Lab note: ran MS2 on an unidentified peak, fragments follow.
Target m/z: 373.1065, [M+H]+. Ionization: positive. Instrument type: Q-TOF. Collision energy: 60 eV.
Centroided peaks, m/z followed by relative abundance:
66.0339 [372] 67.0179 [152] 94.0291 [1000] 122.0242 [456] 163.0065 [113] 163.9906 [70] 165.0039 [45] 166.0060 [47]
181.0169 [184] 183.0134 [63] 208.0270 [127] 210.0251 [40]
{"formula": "C18H17ClN4O3", "smiles": "CCCN(Cc1nc2cc(Cl)ccc2c(=O)[nH]1)C(=O)c1cc[nH]c(=O)c1"}
